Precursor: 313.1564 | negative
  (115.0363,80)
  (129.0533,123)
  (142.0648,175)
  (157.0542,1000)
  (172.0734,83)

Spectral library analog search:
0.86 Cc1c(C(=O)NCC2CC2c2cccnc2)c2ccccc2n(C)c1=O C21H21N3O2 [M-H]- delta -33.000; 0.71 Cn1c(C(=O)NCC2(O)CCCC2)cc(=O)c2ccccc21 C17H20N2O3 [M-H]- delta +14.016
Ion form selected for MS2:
[M-H]-
Which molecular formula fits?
C18H22N2O3
Label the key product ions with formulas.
172.0734 C11H10NO-, 142.0648 C10H8N-
Count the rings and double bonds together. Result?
9
Output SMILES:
Cc1c(C(=O)NC(CO)C2CCC2)c2ccccc2n(C)c1=O
Instrument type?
Bruker timsTOF Pro 2
Energy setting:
60 eV
Collision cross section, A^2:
177.7
